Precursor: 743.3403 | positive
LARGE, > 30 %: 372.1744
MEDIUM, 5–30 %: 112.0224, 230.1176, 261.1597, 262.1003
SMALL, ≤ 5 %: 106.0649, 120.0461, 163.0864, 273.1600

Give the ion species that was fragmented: [2M+H]+. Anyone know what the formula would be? C20H25N3O2S. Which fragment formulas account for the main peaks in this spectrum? 261.1597 C15H21N2O2+, 230.1176 C14H16NO2+, 112.0224 C5H6NS+. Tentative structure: Cc1ncc(CN(C)C(=O)c2cccc(NC(=O)C3CCCCC3)c2)s1. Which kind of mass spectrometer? Bruker timsTOF Pro 2. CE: 20/40/60 eV combined. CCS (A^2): 271.7.
